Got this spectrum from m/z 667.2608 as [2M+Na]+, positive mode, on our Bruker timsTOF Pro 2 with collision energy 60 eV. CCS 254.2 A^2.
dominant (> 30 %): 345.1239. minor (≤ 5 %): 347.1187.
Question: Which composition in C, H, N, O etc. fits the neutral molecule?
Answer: C16H22N2O3S
Question: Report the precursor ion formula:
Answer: C32H44N4NaO6S2+
Question: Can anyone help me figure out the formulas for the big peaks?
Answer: 345.1239 C16H22N2NaO3S+
